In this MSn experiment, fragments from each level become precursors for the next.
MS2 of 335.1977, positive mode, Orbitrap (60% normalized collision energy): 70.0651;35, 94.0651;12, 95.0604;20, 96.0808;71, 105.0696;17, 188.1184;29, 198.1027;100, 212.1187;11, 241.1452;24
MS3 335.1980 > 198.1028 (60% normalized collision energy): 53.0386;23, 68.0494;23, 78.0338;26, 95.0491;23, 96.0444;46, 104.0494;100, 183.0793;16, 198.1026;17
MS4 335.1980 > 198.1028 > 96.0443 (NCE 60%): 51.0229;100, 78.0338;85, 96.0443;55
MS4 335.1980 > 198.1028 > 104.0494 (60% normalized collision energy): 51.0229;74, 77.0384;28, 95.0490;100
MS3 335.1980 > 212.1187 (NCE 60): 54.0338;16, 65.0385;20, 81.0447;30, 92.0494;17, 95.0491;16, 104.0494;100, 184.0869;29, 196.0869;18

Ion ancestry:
C19H23N6+ -(C7H11N3)-> C12H12N3+
C19H23N6+ -(C6H9N3)-> C13H14N3+
Question: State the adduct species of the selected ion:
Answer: [M+H]+
Question: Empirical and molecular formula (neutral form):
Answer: C19H22N6
Question: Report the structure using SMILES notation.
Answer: Cc1ccnc(CN2CCC(c3nc(-c4ccccc4)n[nH]3)CC2)n1
